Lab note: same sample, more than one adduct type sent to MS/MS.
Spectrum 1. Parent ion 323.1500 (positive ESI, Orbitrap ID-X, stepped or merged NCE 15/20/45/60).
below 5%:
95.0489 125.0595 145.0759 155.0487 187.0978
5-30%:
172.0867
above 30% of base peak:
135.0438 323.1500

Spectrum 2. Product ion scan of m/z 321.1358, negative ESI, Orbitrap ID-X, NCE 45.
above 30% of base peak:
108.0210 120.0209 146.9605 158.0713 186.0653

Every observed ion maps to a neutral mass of 322.1427 from 323.1500 as [M+H]+; 322.1431 from 321.1358 as [M-H]-.
Top-ranked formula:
C18H18N4O2
Identify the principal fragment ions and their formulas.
from the [M+H]+ precursor, 187.0978 C10H11N4+; 172.0867 C10H10N3+; 135.0438 C8H7O2+; 95.0489 C6H7O+
Annotation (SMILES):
COc1ccc(C(=O)NCc2cncc(-c3cnn(C)c3)c2)cc1
